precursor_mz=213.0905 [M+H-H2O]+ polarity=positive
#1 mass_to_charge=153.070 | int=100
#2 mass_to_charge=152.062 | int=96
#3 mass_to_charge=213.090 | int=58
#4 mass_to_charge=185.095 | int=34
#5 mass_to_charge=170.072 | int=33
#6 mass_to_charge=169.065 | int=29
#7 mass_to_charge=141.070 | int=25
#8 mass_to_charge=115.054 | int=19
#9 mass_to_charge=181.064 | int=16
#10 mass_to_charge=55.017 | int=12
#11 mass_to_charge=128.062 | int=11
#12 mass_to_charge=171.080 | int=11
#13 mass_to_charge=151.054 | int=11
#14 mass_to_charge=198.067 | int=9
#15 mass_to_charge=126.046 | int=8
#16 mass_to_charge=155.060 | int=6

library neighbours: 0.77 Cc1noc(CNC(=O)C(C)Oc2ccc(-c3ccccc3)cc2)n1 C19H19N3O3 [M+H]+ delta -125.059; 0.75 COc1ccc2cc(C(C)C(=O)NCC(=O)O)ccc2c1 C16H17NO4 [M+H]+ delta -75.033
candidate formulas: C9H15ClN4O (+1.5 ppm), C14H14O3 (-2.2 ppm), C5H16FN4O3P (-2.7 ppm), C6H16ClFN4O2 (-3.4 ppm); 8 CHNOPSFCl formulas within 5 ppm
formula: C14H14O3
fragments: 185.095 C13H13O+; 153.070 C12H9+; 152.062 C12H8+
neutral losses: CO (carbon monoxide) to 185.095
rdbe: 8
smiles: COC1=CC(=O)OC(C=Cc2ccccc2)C1
name: Kawain
main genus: Piper
instrument: Orbitrap ID-X, MSn scans merged into one pseudo-MS2
collision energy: merged NCE 20/30/40/60
